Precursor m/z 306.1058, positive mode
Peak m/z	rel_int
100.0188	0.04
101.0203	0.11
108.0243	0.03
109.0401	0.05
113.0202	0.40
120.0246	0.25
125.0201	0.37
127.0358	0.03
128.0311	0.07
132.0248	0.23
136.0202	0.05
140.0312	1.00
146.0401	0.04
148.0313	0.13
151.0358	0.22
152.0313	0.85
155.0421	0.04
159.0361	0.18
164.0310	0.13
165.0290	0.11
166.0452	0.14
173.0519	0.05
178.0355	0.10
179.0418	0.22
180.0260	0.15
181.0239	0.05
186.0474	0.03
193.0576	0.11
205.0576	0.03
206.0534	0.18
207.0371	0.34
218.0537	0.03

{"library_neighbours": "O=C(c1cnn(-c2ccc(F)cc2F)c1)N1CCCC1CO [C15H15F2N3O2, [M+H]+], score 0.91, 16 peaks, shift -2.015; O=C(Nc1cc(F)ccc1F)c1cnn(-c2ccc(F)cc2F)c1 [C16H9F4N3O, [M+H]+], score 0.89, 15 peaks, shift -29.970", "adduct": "[M+H]+", "formula": "C15H13F2N3O2", "groups": "amide; benzene ring; pyrazole; aryl fluoride", "smiles": "c1(F)cc(F)ccc1-n1cc(C(=O)N2CCC23COC3)cn1", "instrument": "Bruker timsTOF Pro 2", "collision_energy": "60 eV", "ccs": "167.5"}
